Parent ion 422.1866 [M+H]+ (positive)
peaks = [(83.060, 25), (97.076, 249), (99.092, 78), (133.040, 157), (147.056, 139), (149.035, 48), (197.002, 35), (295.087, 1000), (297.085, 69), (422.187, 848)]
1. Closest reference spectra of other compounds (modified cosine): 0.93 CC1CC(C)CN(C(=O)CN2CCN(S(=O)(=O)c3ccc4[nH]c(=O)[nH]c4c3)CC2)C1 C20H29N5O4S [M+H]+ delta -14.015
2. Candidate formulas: C24H27ClF3N (+2.2 ppm), C19H27N5O4S (+2.3 ppm), C16H29Cl2N7O2 (+7.9 ppm); 133 CHNOPSFCl formulas within 10 ppm
3. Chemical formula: C19H27N5O4S
4. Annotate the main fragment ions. 295.087 C12H15N4O3S+; 133.040 C7H5N2O+; 97.076 C5H9N2+
5. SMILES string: O=C(CN1CCN(S(=O)(=O)c2ccc3[nH]c(=O)[nH]c3c2)CC1)N1CCCCCC1
6. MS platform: Bruker timsTOF Pro 2
7. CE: stepped 20/40/60 eV
8. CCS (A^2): 211.4
